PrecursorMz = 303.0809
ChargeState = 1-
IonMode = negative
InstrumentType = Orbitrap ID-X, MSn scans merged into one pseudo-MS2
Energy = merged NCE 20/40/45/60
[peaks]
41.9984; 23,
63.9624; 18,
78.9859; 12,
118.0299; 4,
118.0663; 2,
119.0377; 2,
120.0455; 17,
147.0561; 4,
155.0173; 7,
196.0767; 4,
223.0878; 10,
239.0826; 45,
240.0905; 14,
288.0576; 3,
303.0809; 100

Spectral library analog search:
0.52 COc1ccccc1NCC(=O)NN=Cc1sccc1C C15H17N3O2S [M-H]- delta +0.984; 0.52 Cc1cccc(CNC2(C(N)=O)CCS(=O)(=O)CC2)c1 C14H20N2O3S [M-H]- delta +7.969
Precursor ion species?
[M-H]-
Candidate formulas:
C15H16N2O3S (0.0 ppm), C18H12F4 (+2.2 ppm), C10H16F4N2O2S (+4.3 ppm); 29 CHNOPSFCl formulas within 5 ppm
What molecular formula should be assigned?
C15H16N2O3S
Class-specific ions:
41.9984 = cyanate
How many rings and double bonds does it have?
9
Annotated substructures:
amide; sulfone; aniline nitrogen; benzene ring
Annotation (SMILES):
CS(=O)(=O)c1ccc(NCc2ccc(C(N)=O)cc2)cc1
